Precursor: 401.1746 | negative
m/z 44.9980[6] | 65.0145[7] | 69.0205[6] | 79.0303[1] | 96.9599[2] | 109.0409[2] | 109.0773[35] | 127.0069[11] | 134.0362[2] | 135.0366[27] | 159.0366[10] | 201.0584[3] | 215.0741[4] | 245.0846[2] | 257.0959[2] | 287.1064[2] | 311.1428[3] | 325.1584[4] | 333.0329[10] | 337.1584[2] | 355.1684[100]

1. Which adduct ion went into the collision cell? [M+HCOO]-
2. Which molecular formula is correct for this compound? C18H21FN6O
3. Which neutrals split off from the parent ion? CH2O2 (formic acid from the adduct) to 355.1684
4. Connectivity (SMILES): n1c(NC2CCCC2)nc2c(cnn2-c2ccc(F)cc2)c1NCCO
5. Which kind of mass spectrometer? Orbitrap ID-X
6. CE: stepped or merged NCE 15/20/60
